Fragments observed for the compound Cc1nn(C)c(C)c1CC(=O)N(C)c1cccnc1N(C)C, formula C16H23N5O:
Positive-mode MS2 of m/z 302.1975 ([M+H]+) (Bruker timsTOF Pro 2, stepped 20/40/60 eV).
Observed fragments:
#1 82.0658;2%
#2 93.0579;3% C6H7N+
#3 108.0686;2% C6H8N2+
#4 119.0610;3% C7H7N2+
#5 120.0684;3% C7H8N2+
#6 122.0718;3%
#7 123.0922;100% C7H11N2+
#8 137.0953;8%
#9 151.0872;19% C8H11N2O+
#10 152.1187;59% C8H14N3+
#11 302.1978;19% C16H24N5O+
CCS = 172.0
